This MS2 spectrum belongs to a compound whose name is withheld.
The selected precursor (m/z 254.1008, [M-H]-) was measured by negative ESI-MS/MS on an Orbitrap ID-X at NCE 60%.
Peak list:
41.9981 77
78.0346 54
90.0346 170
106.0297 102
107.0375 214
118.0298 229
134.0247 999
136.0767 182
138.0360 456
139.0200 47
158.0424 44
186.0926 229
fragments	186.0926 C12H12NO-; 138.0360 C7H5FNO-; 134.0247 C7H4NO2-; 118.0298 C7H4NO-; 107.0375 C6H5NO-
diagnostic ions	41.9981 = cyanate
formula	C13H15F2NO2
smiles	O=C(Nc1ccc(OC(F)F)cc1)C1CCCC1
